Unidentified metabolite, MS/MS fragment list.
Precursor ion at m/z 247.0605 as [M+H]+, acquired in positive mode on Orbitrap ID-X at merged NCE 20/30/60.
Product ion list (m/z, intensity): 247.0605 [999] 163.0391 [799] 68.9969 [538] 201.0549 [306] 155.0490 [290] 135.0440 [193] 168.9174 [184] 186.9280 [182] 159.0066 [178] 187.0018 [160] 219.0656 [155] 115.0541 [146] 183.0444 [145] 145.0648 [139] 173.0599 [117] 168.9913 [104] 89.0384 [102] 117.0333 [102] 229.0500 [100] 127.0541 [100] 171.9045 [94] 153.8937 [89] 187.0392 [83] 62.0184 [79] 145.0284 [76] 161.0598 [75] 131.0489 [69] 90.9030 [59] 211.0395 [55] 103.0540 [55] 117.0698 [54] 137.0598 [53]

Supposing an [M+H]+ ion, M works out to 247.0605 - 1.0073 = 246.0532 Da.
My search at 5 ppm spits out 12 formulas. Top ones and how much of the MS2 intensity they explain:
C6H16ClN2O4P -1.6 ppm, 56%
C13H10O5 +1.6 ppm, 79%
C11H12F2O2S +2.5 ppm, 73%
Anyone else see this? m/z 183.0444 fits C12H7O2+ from C13H10O5 but nothing from C11H12F2O2S.
Fragment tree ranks C13H10O5 first (+1.6 ppm, RDBE 9).
Here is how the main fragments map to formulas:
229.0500 C13H9O4+, loss of water (H2O)
219.0656 C12H11O4+, loss of carbon monoxide (CO)
211.0395 C13H7O3+, loss of two waters (H4O2)
201.0549 C12H9O3+, loss of CH2O2
183.0444 C12H7O2+, loss of CH4O3
135.0440 C8H7O2+, loss of C5H4O3
117.0333 C8H5O+, loss of C5H6O4
103.0540 C8H7+, loss of C5H4O5
89.0384 C7H5+, loss of C6H6O5
Here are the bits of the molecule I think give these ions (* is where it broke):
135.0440 *C=Cc1ccc(O)c(O)c1
NP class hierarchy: Shikimates and Phenylpropanoids; Styrylpyrones
Most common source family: Hymenochaetaceae
The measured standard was hispidin (C13H10O5), SMILES O=c1cc(O)cc(C=Cc2ccc(O)c(O)c2)o1.
Isomers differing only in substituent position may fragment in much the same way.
